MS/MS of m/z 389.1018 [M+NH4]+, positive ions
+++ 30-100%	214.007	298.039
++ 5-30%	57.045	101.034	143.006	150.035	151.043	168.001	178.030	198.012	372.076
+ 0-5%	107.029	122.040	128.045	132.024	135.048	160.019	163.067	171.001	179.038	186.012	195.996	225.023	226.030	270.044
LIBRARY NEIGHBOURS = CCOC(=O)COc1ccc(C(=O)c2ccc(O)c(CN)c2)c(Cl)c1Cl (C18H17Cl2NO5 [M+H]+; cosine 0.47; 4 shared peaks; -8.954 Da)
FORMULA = C15H15ClFN3O5
FRAGMENTS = 372.076 C15H16ClFN3O5+; 298.039 C12H10ClFN3O3+; 143.006 C7H5ClF+
SMILES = CCOC(=O)C(C)Oc1cc(-n2c(=O)cnn(C)c2=O)c(F)cc1Cl
INSTRUMENT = Orbitrap ID-X, MSn scans merged into one pseudo-MS2
COLLISION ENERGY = stepped or merged NCE 15/20/40/60
